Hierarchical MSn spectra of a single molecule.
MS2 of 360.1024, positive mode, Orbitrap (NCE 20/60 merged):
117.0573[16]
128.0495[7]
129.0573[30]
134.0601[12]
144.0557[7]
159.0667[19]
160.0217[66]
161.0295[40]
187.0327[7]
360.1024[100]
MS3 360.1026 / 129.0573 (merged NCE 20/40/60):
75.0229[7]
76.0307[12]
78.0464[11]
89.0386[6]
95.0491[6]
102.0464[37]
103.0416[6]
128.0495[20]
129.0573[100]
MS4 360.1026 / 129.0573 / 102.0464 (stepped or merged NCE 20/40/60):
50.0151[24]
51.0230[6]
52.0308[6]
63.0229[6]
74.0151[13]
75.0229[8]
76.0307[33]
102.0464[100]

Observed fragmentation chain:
C18H14N7S+, minus C9H7N6S gives C9H7N+, minus CHN gives C8H6+
adduct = [M+H]+
formula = C18H13N7S
smiles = Cn1cc(-c2ccc3nnc(Sc4ccc5ncccc5c4)n3n2)cn1
